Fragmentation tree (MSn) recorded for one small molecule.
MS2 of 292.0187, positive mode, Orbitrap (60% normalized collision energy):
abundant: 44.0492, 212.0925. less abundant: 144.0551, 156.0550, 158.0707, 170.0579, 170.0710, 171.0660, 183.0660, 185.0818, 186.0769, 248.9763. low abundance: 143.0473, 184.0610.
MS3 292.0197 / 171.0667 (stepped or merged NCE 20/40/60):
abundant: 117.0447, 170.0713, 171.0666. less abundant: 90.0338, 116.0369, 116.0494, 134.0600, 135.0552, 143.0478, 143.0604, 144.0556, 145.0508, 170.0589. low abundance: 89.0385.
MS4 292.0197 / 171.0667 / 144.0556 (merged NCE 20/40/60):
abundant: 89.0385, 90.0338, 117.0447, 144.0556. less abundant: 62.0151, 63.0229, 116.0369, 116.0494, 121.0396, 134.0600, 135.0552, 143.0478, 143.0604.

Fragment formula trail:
C11H11BrN5+, minus C2H4BrN gives C9H7N4+, minus CHN gives C8H6N3+
1. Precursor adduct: [M+H]+
2. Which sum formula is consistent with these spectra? C11H10BrN5
3. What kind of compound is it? Benzodiazines
4. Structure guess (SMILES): Brc1c(NC2=NCCN2)ccc2nccnc12
5. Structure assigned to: brimonidine
